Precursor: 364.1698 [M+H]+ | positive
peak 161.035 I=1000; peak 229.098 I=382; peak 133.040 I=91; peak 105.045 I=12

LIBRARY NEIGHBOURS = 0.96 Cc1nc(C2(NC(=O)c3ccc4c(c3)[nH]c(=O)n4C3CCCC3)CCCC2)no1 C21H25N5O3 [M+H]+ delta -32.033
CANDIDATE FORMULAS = C13H20F3N7O2 (-1.5 ppm), C18H25N3O3S (+2.4 ppm), C17H27ClFNO4 (+3.5 ppm), C17H28Cl2FN3 (-5.3 ppm), C10H24ClF2N7O3 (+7.7 ppm); 64 CHNOPSFCl formulas within 10 ppm
FORMULA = C18H25N3O3S
FRAGMENTS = 229.098 C13H13N2O2+, 161.035 C8H5N2O2+, 133.040 C7H5N2O+
SMILES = CSC(CO)C(C)NC(=O)c1ccc2c(c1)[nH]c(=O)n2C1CCCC1
NAME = 1-cyclopentyl-N-[4-hydroxy-3-(methylsulfanyl)butan-2-yl]-2-oxo-2,3-dihydro-1H-1,3-benzodiazole-5-carboxamide
INSTRUMENT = Bruker timsTOF Pro 2
COLLISION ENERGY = 40 eV
CCS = 276.4
